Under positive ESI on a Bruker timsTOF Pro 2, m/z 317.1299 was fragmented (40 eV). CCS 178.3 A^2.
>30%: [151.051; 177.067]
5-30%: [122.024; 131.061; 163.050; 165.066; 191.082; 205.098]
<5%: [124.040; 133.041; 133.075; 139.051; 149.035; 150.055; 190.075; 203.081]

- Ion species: [M+H]+
- So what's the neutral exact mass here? 316.1223
- State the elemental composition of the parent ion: C17H18FN2O3+
- What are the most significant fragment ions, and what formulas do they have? 205.098 C11H13N2O2+; 165.066 C8H9N2O2+; 151.051 C7H7N2O2+
- Assignment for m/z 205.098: C11H13N2O2+
- Which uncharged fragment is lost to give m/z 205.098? C6H5FO
- MolecularFormula: C17H17FN2O3
- Calculate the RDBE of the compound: 10
- Which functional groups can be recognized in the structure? carboxylic acid; aniline nitrogen; benzene ring; pyridine; piperidine; aryl fluoride
- Assigned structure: O=C(O)c1ccc(N2CCC(Oc3cccc(F)c3)CC2)nc1
